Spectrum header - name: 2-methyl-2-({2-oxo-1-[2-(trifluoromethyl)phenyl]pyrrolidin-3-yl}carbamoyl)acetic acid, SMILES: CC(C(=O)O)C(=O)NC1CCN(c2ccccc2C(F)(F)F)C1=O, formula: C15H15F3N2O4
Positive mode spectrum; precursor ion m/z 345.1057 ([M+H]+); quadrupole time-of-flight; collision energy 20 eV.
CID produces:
Ion m/z      Relative [%] ion
--------------------------------------
327.0957     100.0        C15H14F3N2O3+
245.0901     96.7         C11H12F3N2O+
345.1068     49.5         C15H16F3N2O4+
271.0698     26.5         C12H10F3N2O2+
309.0854     18.2         C15H12F3N2O2+
283.1060     12.1         C14H14F3N2O+
251.0634     11.6
228.0640     11.6         C11H9F3NO+
174.0532     8.9          C8H7F3N+
208.0580     5.4
225.0838     4.1          C11H11F2N2O+
325.0996     3.7          C15H15F2N2O4+
307.0889     2.4          C15H13F2N2O3+
Ion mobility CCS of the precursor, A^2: 170.4
